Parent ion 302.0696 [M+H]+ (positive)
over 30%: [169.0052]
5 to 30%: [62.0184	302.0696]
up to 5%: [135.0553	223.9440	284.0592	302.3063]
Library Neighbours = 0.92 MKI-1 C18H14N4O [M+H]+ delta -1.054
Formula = C15H12ClN3O2
Fragments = 169.0052 C8H6ClO2+
Smiles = COc1ccc(Cl)cc1C(=O)Nc1nc2ccccc2[nH]1
Name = N-(1H-benzimidazol-2-yl)-5-chloro-2-methoxybenzamide
Instrument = Orbitrap ID-X
Collision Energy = 30% (normalized)
